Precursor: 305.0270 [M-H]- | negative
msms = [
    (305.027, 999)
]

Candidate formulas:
C13H17Cl2O2P (-0.1 ppm), C13H11ClN4OS (+0.2 ppm), C10H14N2O5S2 (-0.4 ppm), C9H12FN4O3PS (-2.9 ppm); 38 CHNOPSFCl formulas within 5 ppm
What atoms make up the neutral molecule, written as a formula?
C13H11ClN4OS
MS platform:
Orbitrap ID-X
CE:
NCE 20
